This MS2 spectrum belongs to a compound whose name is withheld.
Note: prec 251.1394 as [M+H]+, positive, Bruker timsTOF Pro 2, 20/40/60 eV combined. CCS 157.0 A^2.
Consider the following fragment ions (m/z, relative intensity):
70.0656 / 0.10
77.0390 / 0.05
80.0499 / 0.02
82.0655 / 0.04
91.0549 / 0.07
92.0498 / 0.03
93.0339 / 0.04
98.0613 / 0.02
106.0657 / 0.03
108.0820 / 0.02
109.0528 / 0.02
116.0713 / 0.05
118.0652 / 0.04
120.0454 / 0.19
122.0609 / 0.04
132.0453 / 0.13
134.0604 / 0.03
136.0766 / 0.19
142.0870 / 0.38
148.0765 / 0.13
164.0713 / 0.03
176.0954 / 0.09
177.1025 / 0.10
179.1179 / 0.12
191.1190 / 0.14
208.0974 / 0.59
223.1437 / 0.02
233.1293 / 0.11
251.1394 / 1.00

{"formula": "C13H18N2O3", "smiles": "COCC(=O)N1CCN(c2ccccc2O)CC1"}
